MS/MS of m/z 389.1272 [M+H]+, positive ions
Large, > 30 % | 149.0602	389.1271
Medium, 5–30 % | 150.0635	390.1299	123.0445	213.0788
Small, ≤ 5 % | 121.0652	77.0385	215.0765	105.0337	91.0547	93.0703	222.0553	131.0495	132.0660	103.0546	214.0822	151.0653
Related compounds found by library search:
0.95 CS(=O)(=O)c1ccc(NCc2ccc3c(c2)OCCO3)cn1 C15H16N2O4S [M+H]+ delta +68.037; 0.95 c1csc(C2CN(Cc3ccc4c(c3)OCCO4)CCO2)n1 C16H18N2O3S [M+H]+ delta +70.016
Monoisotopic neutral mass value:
388.1190
Which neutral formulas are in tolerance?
C15H18F2N4O6 (+1.2 ppm), C20H21ClN2O4 (+2.4 ppm), C10H19ClF2N8O4 (+3.4 ppm), C24H21O3P (-7.5 ppm); 149 CHNOPSFCl formulas within 10 ppm
So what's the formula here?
C20H21ClN2O4
Write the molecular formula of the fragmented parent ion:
C20H22ClN2O4+
Write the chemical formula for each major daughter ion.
213.0788 C10H14ClN2O+, 149.0602 C9H9O2+, 123.0445 C7H7O2+
Which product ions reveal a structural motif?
91.0547 = benzyl/tropylium; 77.0385 = phenyl
Give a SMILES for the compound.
O=C(Cc1ccc2c(c1)OCCO2)Nc1cc(Cl)ccc1N1CCOCC1
Which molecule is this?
N-[5-chloro-2-(morpholin-4-yl)phenyl]-2-(2,3-dihydro-1,4-benzodioxin-6-yl)acetamide
Instrument:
Bruker timsTOF Pro 2
CE:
stepped 20/40/60 eV
Collision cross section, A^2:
191.1
